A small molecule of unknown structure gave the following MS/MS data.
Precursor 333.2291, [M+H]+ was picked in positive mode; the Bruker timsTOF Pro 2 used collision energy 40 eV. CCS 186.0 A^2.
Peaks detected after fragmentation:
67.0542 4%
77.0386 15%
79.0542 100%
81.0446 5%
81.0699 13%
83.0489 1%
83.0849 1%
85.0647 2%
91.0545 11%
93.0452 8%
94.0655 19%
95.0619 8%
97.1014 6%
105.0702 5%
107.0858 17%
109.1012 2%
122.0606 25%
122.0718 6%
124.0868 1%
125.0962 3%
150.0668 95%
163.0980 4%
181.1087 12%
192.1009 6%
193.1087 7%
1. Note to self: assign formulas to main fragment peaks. 181.1087 C8H13N4O+, 150.0668 C7H8N3O+, 122.0606 C7H8NO+, 107.0858 C8H11+, 94.0655 C6H8N+, 81.0699 C6H9+, 79.0542 C6H7+, 77.0386 C6H5+
2. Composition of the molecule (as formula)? C18H28N4O2
3. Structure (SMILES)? CCOC1CC(N(C)C(=O)c2ccc(N(C)C)nn2)C12CCCC2
